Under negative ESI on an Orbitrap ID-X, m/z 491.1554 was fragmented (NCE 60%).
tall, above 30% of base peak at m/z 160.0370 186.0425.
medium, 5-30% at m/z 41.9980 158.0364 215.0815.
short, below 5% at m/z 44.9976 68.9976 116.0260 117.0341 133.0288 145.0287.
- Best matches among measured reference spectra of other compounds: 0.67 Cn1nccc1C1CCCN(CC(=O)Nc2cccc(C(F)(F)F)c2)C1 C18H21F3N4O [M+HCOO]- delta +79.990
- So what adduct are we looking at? [M+HCOO]-
- Write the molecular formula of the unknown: C22H21F3N4O3
- Any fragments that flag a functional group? 41.9980 = cyanate
- Translate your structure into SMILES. CCOc1ccc(-c2ccc(=O)n(CCNC(=O)Nc3ccc(C(F)(F)F)cc3)n2)cc1
